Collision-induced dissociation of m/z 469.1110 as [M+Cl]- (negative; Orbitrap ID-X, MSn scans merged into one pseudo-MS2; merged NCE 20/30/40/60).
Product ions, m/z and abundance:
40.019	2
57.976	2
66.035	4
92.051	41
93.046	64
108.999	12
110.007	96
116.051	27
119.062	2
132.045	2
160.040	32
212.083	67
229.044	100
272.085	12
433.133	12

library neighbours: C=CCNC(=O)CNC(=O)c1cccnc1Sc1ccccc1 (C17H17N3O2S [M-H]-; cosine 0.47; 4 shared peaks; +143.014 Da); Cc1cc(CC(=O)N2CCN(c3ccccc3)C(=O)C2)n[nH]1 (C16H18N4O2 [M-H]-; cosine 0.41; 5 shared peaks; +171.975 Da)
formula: C23H22N4O3S
fragments: 433.133 C23H21N4O3S-, 229.044 C12H9N2OS-, 160.040 C9H6NO2-, 116.051 C8H6N-, 110.007 C5H4NS-, 108.999 C5H3NS-, 93.046 C5H5N2-, 92.051 C6H6N-
rdbe: 15
smiles: c1cccc(C(=O)NCC(=O)NCCSc2ccc(C(=O)Nc3ccccc3)cn2)c1
name: N-PHENYL-6-({2-[2-(PHENYLFORMAMIDO)ACETAMIDO]ETHYL}SULFANYL)PYRIDINE-3-CARBOXAMIDE
